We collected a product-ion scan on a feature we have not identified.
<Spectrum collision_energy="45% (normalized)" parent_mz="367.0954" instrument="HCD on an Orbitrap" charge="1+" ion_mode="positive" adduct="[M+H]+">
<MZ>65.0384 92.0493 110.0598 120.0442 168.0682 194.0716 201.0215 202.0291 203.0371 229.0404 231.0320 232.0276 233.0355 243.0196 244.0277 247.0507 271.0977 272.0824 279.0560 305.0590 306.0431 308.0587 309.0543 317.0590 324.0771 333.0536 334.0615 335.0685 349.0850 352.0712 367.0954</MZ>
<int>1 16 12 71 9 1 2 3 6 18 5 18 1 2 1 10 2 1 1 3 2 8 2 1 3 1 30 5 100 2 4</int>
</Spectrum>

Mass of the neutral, [M+H]+ basis: 367.0954 - 1.0073 = 366.0881 Da
Taking C19H15ClN4O2 from the 73 candidates at 5 ppm (-0.6 ppm error, RDBE 14).
So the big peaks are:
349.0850 C19H14ClN4O+, loss of water (H2O)
334.0615 C18H11ClN4O+, loss of CH5O
232.0276 C11H7ClN3O+, loss of C8H9NO
203.0371 C11H8ClN2+, loss of C8H8N2O2
168.0682 C11H8N2+, loss of C8H8ClN2O2
120.0442 C7H6NO+, loss of C12H10ClN3O
92.0493 C6H6N+, loss of C13H10ClN3O2
Candidate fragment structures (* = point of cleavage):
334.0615 *c1c(Cl)cc2c([nH]c3cnccc32)c1NC(=O)c1cccnc1C
232.0276 *Nc1c(O*)c(Cl)cc2c1[nH]c1cnccc12
203.0371 *c1c(Cl)cc2c([nH]c3cnccc32)c1*
120.0442 *C(=O)c1cccnc1C
Based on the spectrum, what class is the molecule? Pyridoindoles
Final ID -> COc1c(Cl)cc2c([nH]c3cnccc32)c1NC(=O)c1cccnc1C | C19H15ClN4O2
